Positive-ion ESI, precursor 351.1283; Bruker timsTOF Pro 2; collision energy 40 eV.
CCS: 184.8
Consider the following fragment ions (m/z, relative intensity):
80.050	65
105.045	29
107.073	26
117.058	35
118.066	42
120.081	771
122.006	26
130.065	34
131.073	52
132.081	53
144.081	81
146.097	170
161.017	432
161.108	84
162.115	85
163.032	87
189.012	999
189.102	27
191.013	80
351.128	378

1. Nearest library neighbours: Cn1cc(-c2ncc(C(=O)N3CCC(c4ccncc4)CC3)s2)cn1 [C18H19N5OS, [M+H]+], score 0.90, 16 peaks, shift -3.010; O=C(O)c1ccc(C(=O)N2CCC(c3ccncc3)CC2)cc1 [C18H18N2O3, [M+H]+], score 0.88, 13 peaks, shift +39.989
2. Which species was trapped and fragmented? [M+H]+
3. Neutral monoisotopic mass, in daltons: 350.1201
4. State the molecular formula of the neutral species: C19H18N4OS
5. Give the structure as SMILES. N1(C(=O)c2cnc(-c3ccccn3)s2)CCC(c2ccncc2)CC1
6. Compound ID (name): 4-{1-[2-(pyridin-2-yl)-1,3-thiazole-5-carbonyl]piperidin-4-yl}pyridine
